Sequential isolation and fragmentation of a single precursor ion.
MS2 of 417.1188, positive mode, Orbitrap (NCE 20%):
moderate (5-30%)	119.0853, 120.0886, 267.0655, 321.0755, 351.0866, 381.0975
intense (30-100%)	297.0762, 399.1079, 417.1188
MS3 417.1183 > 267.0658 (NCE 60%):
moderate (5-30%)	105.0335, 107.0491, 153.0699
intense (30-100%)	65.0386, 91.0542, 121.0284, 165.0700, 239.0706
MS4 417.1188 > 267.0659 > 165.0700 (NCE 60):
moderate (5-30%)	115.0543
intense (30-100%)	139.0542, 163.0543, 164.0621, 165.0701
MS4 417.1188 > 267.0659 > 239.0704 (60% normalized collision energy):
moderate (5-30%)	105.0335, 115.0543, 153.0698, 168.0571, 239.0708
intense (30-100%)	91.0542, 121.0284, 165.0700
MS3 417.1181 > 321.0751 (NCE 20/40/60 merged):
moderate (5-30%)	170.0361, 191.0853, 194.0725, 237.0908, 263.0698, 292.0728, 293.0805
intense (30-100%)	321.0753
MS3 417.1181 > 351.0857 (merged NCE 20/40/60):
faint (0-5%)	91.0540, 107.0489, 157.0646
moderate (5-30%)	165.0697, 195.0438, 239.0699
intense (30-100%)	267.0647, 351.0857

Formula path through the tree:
C21H21O9+ -(C5H10O5)-> C16H11O4+ -(CO)-> C15H11O3+
C21H21O9+ -(C2H8O4)-> C19H13O5+
C21H21O9+ -(CH6O3)-> C20H15O6+
Adduct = [M+H]+
Formula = C21H20O9
Class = Isoflavonoids / Isoflavonoid C-glycosides
Name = Puerarin
Smiles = O=c1c(-c2ccc(O)cc2)coc2c(C3OC(CO)C(O)C(O)C3O)c(O)ccc12
